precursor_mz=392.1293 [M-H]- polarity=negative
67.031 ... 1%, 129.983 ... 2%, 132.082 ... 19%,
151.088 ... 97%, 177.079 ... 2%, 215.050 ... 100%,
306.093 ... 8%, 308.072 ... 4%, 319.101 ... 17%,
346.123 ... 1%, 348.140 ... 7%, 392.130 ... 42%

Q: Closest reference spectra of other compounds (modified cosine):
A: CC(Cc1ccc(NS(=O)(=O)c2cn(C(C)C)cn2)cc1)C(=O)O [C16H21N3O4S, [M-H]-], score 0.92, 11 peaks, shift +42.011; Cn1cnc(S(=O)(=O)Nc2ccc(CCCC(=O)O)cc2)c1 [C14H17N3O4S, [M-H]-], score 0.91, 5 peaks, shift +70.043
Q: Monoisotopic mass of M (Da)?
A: 393.1358
Q: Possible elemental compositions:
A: C11H29ClN5O4PS (-0.2 ppm), C18H23N3O5S (+1.9 ppm), C12H28ClN3O7S (+7.4 ppm); 128 CHNOPSFCl formulas within 10 ppm
Q: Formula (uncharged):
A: C18H23N3O5S
Q: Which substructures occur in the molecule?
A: carboxylic acid, aniline nitrogen, sulfonamide, benzene ring, pyrazole
Q: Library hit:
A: 2-methyl-3-{4-[1-(oxan-4-yl)-1H-pyrazole-4-sulfonamido]phenyl}propanoic acid
Q: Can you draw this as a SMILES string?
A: CC(Cc1ccc(NS(=O)(=O)c2cnn(C3CCOCC3)c2)cc1)C(=O)O
Q: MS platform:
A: Bruker timsTOF Pro 2
Q: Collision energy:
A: 40 eV
Q: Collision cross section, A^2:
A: 183.3
